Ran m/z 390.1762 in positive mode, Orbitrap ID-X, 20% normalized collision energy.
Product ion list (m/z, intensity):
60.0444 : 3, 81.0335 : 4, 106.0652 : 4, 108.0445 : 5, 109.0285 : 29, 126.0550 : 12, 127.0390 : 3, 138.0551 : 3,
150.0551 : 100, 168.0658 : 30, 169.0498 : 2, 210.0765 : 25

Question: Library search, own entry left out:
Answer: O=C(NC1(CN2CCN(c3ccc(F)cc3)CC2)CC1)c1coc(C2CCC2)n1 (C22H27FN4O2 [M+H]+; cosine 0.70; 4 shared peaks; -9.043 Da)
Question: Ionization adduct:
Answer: [M+H]+
Question: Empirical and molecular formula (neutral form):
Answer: C17H27NO9
Question: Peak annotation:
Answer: 210.0765 C10H12NO4+, 168.0658 C8H10NO3+, 109.0285 C6H5O2+
Question: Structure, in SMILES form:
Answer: CC(=O)NC1C(OC(C)C)OC(COC(C)=O)C(OC(C)=O)C1OC(C)=O
